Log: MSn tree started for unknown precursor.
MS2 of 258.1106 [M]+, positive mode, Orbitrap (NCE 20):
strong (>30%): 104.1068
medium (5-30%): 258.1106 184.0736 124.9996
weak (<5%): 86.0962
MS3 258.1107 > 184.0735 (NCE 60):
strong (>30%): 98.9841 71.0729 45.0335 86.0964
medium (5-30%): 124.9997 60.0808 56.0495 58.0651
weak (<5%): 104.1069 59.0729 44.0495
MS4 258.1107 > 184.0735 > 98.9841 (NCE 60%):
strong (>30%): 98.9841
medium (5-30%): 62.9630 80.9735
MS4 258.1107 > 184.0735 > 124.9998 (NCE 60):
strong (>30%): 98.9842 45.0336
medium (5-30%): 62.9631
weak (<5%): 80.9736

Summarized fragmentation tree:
C8H21NO6P+ -(C3H6O2)-> C5H15NO4P+ -(C5H11N)-> H4O4P+
C8H21NO6P+ -(C3H6O2)-> C5H15NO4P+ -(C3H9N)-> C2H6O4P+
What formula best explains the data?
C8H21NO6P+
Biosynthetic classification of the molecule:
Fatty acids / Glycerophospholipids
Structure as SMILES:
C[N+](C)(C)CCOP(=O)(O)OCC(O)CO
Q: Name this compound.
Choline Alfoscerate
List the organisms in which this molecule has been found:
Homo sapiens, Caenorhabditis elegans
